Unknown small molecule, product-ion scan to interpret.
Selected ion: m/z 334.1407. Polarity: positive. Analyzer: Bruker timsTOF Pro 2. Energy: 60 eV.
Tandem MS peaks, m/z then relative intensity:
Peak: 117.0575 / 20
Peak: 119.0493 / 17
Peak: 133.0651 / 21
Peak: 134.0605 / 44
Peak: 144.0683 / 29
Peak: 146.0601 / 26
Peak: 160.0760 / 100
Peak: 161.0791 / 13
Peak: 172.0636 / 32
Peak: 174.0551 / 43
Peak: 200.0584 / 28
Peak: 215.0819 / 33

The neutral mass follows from [M+H]+ as 334.1407 - 1.0073 = 333.1334 Da.
My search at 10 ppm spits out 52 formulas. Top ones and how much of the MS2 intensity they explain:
C17H15N7O -1.2 ppm, 97%
C16H19N3O5 +2.9 ppm, 100%
C14H16FN7O2 -4.6 ppm, 100%
C10H20N7O4P +6.0 ppm, 100%
Result: C16H19N3O5 (+2.9 ppm, RDBE 9). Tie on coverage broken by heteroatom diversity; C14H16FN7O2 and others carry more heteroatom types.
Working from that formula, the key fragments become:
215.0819 C12H11N2O2+, loss of C4H9NO3
200.0584 C11H8N2O2+, loss of C5H12NO3
172.0636 C10H8N2O+, loss of C6H12NO4
144.0683 C9H8N2+, loss of C7H12NO5
Which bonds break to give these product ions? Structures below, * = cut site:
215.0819 *C(=O)c1nc(-c2cccc(OC)c2)[nH]c1C
Answer: C16H19N3O5, COc1cccc(-c2nc(C(=O)NCC(C)(O)C(=O)O)c(C)[nH]2)c1
